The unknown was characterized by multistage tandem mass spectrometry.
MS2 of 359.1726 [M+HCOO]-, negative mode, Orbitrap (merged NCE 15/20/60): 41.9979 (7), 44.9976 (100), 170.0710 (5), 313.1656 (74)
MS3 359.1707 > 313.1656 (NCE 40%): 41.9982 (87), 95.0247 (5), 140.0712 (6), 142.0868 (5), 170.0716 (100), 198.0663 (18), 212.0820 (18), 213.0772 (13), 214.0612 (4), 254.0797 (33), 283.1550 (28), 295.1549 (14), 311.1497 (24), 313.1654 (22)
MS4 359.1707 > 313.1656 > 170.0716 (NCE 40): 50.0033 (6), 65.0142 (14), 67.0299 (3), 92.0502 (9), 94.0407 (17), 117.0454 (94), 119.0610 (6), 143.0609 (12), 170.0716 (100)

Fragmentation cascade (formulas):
C18H23N4O4- -(CH2O2)-> C17H21N4O2- -(C7H13NO2)-> C10H8N3-
Question: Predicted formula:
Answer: C17H22N4O2
Question: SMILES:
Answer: CCC(C)C(CO)NC(=O)c1cccc(Nc2ncccn2)c1
